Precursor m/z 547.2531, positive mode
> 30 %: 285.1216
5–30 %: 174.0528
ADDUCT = [2M+Na]+
NEUTRAL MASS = 262.1317
FORMULA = C14H18N2O3
FRAGMENTS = 285.1216 C14H18N2NaO3+
SMILES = CCc1ccnc(C(=O)N(C2CC2)C(C)C(=O)O)c1
INSTRUMENT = Bruker timsTOF Pro 2
COLLISION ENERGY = 20 eV
CCS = 229.1
